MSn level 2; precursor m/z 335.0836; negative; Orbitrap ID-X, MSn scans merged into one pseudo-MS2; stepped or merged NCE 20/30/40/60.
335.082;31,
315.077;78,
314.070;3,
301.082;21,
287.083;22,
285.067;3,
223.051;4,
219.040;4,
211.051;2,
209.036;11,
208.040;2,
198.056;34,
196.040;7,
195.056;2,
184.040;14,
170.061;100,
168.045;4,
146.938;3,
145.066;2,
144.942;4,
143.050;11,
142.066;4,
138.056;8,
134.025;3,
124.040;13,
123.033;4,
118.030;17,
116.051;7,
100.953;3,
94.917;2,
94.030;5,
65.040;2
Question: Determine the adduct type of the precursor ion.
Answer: [M-H]-
Question: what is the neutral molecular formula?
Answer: C19H13FN2O3
Question: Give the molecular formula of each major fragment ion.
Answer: 315.077 C19H11N2O3-; 287.083 C18H11N2O2-; 209.036 C12H5N2O2-; 198.056 C12H8NO2-; 196.040 C12H6NO2-; 184.040 C11H6NO2-; 170.061 C11H8NO-; 118.030 C7H4NO-
Question: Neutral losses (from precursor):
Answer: FH (hydrogen fluoride) to 315.077
Question: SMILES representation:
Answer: Cn1c(C(=O)Nc2ccccc2F)cc2c(=O)oc3ccccc3c21
Question: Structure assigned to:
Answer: N-(2-FLUOROPHENYL)-1-METHYL-4-OXO-1H,4H-CHROMENO[4,3-B]PYRROLE-2-CARBOXAMIDE
